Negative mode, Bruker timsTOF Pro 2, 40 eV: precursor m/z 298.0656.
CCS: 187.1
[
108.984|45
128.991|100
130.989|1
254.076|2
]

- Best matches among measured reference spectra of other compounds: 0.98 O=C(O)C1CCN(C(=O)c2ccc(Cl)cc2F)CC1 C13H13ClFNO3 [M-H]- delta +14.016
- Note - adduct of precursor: [M-H]-
- Which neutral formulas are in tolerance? C14H15ClFNO3 (+1.4 ppm), C9H15F2N3O4S (-7.5 ppm), C11H13N3O7 (-8.3 ppm); 48 CHNOPSFCl formulas within 10 ppm
- Molecular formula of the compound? C14H15ClFNO3
- Major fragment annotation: 128.991 C6H3ClF-, 108.984 C6H2Cl-
- What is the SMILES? CC(C(=O)O)C1CCCN1C(=O)c1ccc(Cl)c(F)c1
